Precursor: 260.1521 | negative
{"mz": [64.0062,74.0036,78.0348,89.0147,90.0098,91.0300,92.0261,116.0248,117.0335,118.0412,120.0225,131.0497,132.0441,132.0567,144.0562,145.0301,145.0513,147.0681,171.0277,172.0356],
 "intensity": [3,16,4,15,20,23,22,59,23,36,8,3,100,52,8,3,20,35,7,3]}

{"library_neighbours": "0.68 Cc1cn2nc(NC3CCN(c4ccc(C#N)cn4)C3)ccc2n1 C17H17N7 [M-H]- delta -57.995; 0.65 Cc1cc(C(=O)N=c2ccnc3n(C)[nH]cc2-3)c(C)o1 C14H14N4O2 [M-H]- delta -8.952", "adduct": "[M-H]-", "formula": "C13H19N5O", "groups": "amide, pyridine, pyrazole", "smiles": "CNC(=O)C(Nc1ccnc2c1cnn2C)C(C)C", "instrument": "Bruker timsTOF Pro 2", "collision_energy": "60 eV", "ccs": "163.3"}
